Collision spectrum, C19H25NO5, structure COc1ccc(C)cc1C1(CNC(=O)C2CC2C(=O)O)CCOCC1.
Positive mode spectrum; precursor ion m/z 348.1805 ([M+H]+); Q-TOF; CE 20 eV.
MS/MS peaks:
348.1815(37) (C19H26NO5+)|330.1694(4) (C19H24NO4+)|226.1080(100) (C11H16NO4+)|219.1384(18) (C14H19O2+)|208.0974(7) (C11H14NO3+)|201.1279(27) (C14H17O+)|196.0974(30) (C10H14NO3+)|189.1277(10) (C13H17O+)|175.1116(10) (C12H15O+)|173.0962(8) (C12H13O+)|149.0965(6) (C10H13O+)|135.0812(7) (C9H11O+)|130.0501(6) (C5H8NO3+)|114.0914(8) (C6H12NO+)|112.0394(5) (C5H6NO2+)|97.0651(32) (C6H9O+)|84.0809(5) (C5H10N+)
Ion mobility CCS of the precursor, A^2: 183.1
